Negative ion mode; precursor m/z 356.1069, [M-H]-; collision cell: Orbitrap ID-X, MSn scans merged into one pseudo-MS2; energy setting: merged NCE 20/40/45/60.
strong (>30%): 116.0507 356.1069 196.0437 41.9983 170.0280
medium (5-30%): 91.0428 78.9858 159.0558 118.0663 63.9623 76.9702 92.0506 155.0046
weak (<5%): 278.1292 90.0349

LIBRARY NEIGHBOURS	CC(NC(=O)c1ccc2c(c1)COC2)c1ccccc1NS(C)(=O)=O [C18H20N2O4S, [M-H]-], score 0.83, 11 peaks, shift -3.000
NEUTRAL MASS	357.1147
CANDIDATE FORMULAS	C14H23F3NO2PS (+0.7 ppm), C18H19N3O3S (-1.5 ppm), C20H20ClNO3 (+2.8 ppm), C10H18ClF6N5 (-3.7 ppm), C11H21F5NO4P (+3.8 ppm); 45 CHNOPSFCl formulas within 5 ppm
FORMULA	C18H19N3O3S
DIAGNOSTIC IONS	41.9983 = cyanate
SMILES	CC(NC(=O)c1cccc(CC#N)c1)c1ccccc1NS(C)(=O)=O
